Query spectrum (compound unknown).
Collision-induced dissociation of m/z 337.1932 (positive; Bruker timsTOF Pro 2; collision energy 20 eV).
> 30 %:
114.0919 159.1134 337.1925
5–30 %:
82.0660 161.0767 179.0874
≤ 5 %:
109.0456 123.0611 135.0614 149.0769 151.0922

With [M+H]+ as the ion type, we get M = 337.1932 - 1.0073 = 336.1859.
Candidate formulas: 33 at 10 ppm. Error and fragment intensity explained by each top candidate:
C18H25FN2O3 +3.0 ppm, 100%
C21H24N2O2 +6.4 ppm, 93%
C11H22F2N8O2 +7.6 ppm, 84%
m/z 161.0767 is explained by C18H25FN2O3 as C11H10F+; no subformula of C21H24N2O2 matches it.
Chosen: C18H25FN2O3. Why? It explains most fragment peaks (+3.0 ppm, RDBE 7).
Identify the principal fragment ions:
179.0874 C11H12FO+, loss of C7H14N2O2
161.0767 C11H10F+, loss of C7H16N2O3
159.1134 C7H15N2O2+, loss of C11H11FO
114.0919 C6H12NO+, loss of C12H14FNO2
82.0660 C5H8N+, loss of C13H18FNO3
The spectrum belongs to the C18H25FN2O3 compound COC1CC(C(=O)NC2(c3cccc(F)c3)CCOCC2)N(C)C1.
